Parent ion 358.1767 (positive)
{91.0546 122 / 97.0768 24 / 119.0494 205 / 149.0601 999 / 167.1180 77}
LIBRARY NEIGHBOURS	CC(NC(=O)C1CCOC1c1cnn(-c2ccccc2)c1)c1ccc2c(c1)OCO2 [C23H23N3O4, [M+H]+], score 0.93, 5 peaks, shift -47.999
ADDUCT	[M+H]+
CANDIDATE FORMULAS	C12H23N9O2S (-0.3 ppm), C19H23N3O4 (+1.6 ppm), C14H29F2N3OS2 (-7.2 ppm); 55 CHNOPSFCl formulas within 10 ppm
FORMULA	C19H23N3O4
DIAGNOSTIC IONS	91.0546 = benzyl/tropylium
SMILES	Cc1c(C2OCCC2C(=O)NC(C)c2ccc3c(c2)OCO3)cnn1C
INSTRUMENT	Bruker timsTOF Pro 2
COLLISION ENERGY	40 eV
CCS	181.5
